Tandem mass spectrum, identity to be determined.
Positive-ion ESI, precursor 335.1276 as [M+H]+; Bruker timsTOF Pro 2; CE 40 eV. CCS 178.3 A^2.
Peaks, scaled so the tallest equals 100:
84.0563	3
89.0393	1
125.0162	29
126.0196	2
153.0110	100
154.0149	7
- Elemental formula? C16H19ClN4O2
- functional_groups: amide; methoxy; benzene ring; pyrrolidine; aryl chloride
- Connectivity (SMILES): COC1CC(c2nncn2C)N(C(=O)c2cccc(Cl)c2C)C1
